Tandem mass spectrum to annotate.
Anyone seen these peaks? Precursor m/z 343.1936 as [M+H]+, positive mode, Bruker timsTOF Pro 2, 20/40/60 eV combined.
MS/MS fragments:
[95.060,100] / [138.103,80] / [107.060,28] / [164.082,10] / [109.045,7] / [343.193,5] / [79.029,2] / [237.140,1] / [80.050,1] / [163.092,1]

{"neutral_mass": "342.1856", "fragments": "164.082 C8H10N3O+; 138.103 C7H12N3+; 109.045 C7H6F+; 107.060 C6H7N2+; 95.060 C5H7N2+", "formula": "C19H23FN4O", "groups": "urea, benzene ring, aryl fluoride", "smiles": "CN(CCc1cnccn1)C(=O)NC1CCC(c2cccc(F)c2)C1"}
